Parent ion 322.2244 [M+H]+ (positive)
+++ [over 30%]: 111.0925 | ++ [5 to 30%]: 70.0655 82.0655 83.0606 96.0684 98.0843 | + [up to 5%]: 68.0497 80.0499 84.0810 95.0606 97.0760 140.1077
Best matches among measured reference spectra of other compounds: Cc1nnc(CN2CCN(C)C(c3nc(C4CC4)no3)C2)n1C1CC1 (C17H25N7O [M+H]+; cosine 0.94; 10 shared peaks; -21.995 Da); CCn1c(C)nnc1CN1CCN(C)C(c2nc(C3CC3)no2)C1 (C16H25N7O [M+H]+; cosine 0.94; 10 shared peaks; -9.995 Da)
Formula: C16H27N5O2
What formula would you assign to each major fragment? 111.0925 C6H11N2+; 83.0606 C4H7N2+; 82.0655 C5H8N+
SMILES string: Cc1noc(C2CN(CC3CCCCN(C)C3=O)CCN2C)n1
Compound: 1-methyl-3-{[4-methyl-3-(3-methyl-1,2,4-oxadiazol-5-yl)piperazin-1-yl]methyl}azepan-2-one
Instrument: Bruker timsTOF Pro 2
Collision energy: 60 eV
CCS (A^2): 172.2
